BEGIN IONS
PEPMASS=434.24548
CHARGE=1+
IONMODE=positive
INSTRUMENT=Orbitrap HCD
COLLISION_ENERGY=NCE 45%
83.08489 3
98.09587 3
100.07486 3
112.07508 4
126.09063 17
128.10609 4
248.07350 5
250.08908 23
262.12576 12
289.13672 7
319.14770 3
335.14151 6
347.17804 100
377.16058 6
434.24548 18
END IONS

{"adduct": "[M+H]+", "neutral_mass": "433.2399", "neutral_losses": "C4H9NO (morpholine) to 347.17804", "formula": "C23H35N3O3S", "smiles": "O=C(NCCCN1CCOCC1)C1CCc2sc(C(=O)N3CCCCCC3)cc2C1", "name": "2-(AZEPANE-1-CARBONYL)-N-[3-(MORPHOLIN-4-YL)PROPYL]-4,5,6,7-TETRAHYDRO-1-BENZOTHIOPHENE-5-CARBOXAMIDE"}
